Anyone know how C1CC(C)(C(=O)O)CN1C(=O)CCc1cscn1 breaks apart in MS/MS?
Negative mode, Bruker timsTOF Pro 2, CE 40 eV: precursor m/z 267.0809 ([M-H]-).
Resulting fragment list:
83.993=3 [C3H2NS-]
85.012=14
86.007=3 [C3H4NS-]
96.999=45 [C4H3NS-]
98.062=2 [C5H8NO-]
110.007=10 [C5H4NS-]
112.022=65 [C5H6NS-]
126.001=8
127.009=32
128.017=56
128.071=100 [C6H10NO2-]
137.018=6 [C6H5N2S-]
154.070=9
155.028=16 [C6H7N2OS-]
196.081=33
223.089=6 [C11H15N2OS-]
